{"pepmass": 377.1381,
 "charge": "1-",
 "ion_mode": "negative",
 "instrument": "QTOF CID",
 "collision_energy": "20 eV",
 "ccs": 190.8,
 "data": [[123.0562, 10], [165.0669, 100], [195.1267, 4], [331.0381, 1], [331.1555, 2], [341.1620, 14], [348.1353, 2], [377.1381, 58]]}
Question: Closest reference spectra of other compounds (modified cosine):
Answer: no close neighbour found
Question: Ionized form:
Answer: [M+Cl]-
Question: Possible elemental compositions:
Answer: C18H22N4O3 (-1.4 ppm), C9H24FN8O3P (-1.8 ppm), C10H27ClN8OS (-8.8 ppm); 49 CHNOPSFCl formulas within 10 ppm
Question: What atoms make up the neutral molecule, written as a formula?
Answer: C18H22N4O3
Question: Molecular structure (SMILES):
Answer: CC(=O)NCc1cc(OC2CCN(C(=O)c3[nH]ccc3C)C2)ccn1
